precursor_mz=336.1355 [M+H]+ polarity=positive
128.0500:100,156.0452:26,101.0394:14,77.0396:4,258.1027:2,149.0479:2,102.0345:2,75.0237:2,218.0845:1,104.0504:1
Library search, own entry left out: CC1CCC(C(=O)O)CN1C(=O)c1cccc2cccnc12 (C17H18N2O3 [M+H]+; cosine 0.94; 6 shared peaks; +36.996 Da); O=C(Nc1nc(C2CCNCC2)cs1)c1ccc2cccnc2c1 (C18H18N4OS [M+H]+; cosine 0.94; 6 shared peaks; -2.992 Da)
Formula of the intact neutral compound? C19H17N3O3
Do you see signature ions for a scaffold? 77.0396 = phenyl
Elucidated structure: COC(=O)N(C)c1ccc(NC(=O)c2cccc3cccnc23)cc1
MS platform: Bruker timsTOF Pro 2
Collision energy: 60 eV
CCS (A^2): 187.0
